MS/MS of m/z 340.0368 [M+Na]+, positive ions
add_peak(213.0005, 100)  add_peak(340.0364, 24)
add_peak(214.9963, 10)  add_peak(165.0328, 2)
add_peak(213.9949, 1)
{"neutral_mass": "317.0468", "candidate_formulas": "C12H13F2N3OS2 (+2.4 ppm), C9H18Cl2N3O3P (+4.1 ppm), C12H14ClFN3O2P (-6.4 ppm), C16H9F2NO4 (-7.5 ppm); 70 CHNOPSFCl formulas within 10 ppm", "formula": "C12H13F2N3OS2", "fragments": "213.0005 C5H8N3NaOS2+", "smiles": "CN(C)c1nc(CS(=O)Cc2c(F)cccc2F)ns1", "instrument": "Bruker timsTOF Pro 2", "collision_energy": "20 eV", "ccs": "172.9"}
